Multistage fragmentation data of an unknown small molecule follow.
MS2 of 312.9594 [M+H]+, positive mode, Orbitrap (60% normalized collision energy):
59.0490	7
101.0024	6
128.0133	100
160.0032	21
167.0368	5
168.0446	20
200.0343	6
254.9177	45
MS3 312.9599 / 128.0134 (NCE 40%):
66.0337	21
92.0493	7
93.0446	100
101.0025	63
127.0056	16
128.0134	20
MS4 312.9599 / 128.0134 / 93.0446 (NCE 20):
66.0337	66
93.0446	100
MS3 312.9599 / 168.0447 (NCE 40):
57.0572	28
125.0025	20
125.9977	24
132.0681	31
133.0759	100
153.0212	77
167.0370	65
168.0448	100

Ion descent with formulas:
C8H11ClIN2O+, minus H2IO gives C8H9ClN2+
{"formula": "C8H10ClIN2O", "smiles": "C(C)(CO)Nc1cc(I)c(Cl)cn1"}
